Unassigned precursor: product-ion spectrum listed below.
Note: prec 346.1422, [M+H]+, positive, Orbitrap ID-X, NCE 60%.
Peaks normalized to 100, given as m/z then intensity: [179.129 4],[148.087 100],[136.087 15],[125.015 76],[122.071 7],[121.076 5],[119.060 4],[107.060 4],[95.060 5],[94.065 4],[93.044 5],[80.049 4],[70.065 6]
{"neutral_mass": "345.1356", "precursor_ion": "C17H21ClN5O+", "fragments": "148.087 C8H10N3+; 136.087 C7H10N3+; 125.015 C7H6Cl+", "diagnostic_ions": "125.015 = chlorobenzyl", "formula": "C17H20ClN5O", "rdbe": "10", "groups": "aniline nitrogen; urea; benzene ring; aryl chloride", "smiles": "Cc1ccc(N2CC(N(C)C(=O)NCc3ccc(Cl)cc3)C2)nn1"}
